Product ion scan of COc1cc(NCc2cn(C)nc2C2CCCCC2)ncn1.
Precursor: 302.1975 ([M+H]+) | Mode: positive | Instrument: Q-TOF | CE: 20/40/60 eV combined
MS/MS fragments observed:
Major [> 30 %]: m/z 109.0766 [C6H9N2+] / 165.1392 [C10H17N2+] / 177.1393 [C11H17N2+] / 302.1985 [C16H24N5O+]
Moderate [5–30 %]: m/z 81.0707 [C6H9+] / 83.0615 [C4H7N2+] / 97.0769 [C5H9N2+] / 138.0669 [C6H8N3O+]
Minor [≤ 5 %]: m/z 79.0552 / 82.0674 / 123.0924 [C7H11N2+] / 135.0922 [C8H11N2+]
